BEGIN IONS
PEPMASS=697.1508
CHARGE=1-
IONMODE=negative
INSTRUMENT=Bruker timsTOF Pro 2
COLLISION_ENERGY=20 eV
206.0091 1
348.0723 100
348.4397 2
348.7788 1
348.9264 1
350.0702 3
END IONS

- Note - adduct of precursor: [2M-H]-
- Determine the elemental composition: C14H17F2NO5S
- Top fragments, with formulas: 348.0723 C14H16F2NO5S-
- Resolved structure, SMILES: O=C(O)C1(CNS(=O)(=O)c2ccc(C(F)F)cc2)CCOCC1
